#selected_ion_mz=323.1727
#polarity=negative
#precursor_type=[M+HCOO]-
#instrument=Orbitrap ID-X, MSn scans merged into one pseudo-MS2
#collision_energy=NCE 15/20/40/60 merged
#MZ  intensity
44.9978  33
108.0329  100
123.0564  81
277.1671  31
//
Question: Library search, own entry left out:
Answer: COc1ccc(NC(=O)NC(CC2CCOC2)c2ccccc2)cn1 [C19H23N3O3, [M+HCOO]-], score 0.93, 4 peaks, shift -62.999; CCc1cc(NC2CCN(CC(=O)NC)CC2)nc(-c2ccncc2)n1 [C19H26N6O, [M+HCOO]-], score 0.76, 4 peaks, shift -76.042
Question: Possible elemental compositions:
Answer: C14H22N4O2 (+0.8 ppm), C14H30OS2 (+2.5 ppm), C11H23FN4O3 (-3.3 ppm); 4 CHNOPSFCl formulas within 5 ppm
Question: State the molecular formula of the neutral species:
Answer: C14H22N4O2
Question: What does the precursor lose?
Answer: CH2O2 (formic acid from the adduct) to 277.1671
Question: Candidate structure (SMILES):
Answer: c1(OC)ccc(NC(=O)NCC2CCN(C)CC2)cn1
